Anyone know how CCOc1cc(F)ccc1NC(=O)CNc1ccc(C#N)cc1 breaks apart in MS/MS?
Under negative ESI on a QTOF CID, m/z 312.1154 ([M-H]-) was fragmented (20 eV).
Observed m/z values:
Tall: m/z 152.015	157.041	284.084	312.116
Medium: m/z 125.028	126.036	136.020	266.074
Short: m/z 102.035	154.067	248.064	283.077
